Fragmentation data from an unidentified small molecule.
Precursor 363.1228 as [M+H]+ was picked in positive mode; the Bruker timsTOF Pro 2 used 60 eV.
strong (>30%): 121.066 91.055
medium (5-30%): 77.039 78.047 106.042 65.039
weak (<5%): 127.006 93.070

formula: C17H19ClN4O3
smiles: COc1cccc(CNC(=O)c2nc(N3CCOCC3)ncc2Cl)c1
name: 5-chloro-N-[(3-methoxyphenyl)methyl]-2-(morpholin-4-yl)pyrimidine-4-carboxamide
